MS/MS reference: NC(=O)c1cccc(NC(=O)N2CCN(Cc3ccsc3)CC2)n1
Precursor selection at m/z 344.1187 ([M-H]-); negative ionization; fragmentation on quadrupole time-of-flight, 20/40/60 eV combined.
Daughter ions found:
Peak m/z | intensity [%] | assignment
91.030 | 3.1 | C5H3N2-
119.025 | 6.3 | C6H3N2O-
162.031 | 100.0 | C7H4N3O2-
301.114 | 21.1 | C15H17N4OS-
344.121 | 73.9 | C16H18N5O2S-
CCS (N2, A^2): 191.8
